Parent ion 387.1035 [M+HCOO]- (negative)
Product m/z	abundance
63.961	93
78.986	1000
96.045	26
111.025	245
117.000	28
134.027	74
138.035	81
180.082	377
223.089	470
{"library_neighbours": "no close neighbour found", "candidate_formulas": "C15H19FN2O4S (+1.0 ppm), C8H14ClF3N10 (+2.8 ppm), C13H16F2N6OS (-6.3 ppm), C7H18ClF3N6O4 (+6.7 ppm); 85 CHNOPSFCl formulas within 10 ppm", "formula": "C15H19FN2O4S", "fragments": "223.089 C11H12FN2O2-, 180.082 C10H11FNO-, 111.025 C6H4FO-, 78.986 CH3O2S-, 63.961 O2S-", "smiles": "O=C(NC1CCS(=O)(=O)C1)NC1CCCOc2ccc(F)cc21", "instrument": "Bruker timsTOF Pro 2", "collision_energy": "40 eV", "ccs": "189.4"}
